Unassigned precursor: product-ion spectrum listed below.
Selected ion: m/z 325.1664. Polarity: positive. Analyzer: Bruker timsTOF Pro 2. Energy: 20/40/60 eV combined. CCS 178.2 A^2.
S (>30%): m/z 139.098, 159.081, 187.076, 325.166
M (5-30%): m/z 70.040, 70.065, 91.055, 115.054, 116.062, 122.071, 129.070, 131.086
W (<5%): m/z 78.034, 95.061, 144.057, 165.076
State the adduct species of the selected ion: [M+H]+. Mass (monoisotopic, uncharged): 324.1586. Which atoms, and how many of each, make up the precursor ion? C18H21N4O2+. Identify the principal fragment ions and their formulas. 187.076 C12H11O2+; 159.081 C11H11O+; 139.098 C6H11N4+; 131.086 C10H11+; 70.040 C2H4N3+. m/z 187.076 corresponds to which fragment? C12H11O2+. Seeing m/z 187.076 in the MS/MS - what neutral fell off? C6H10N4. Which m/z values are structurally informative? 70.065 = pyrrolinium (proline/pyrrolidine immonium). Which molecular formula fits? C18H20N4O2. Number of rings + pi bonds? 11. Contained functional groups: amide; benzene ring; pyrrolidine; furan. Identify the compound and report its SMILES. Cc1ccc2c(CC(=O)N3CCCC3c3nc[nH]n3)coc2c1C.
